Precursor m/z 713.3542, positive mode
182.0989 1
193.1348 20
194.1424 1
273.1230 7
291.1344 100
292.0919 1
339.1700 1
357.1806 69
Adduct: [2M+H]+
Neutral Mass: 356.1736
Formula: C20H24N2O4
Fragments: 357.1806 C20H25N2O4+, 291.1344 C15H19N2O4+, 193.1348 C11H17N2O+
Smiles: CC(C)CNC(=O)c1ccc(NC(=O)C2C3C=CC(C3)C2C(=O)O)cc1
Instrument: Bruker timsTOF Pro 2
Collision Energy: 20/40/60 eV combined
Ccs: 261.8
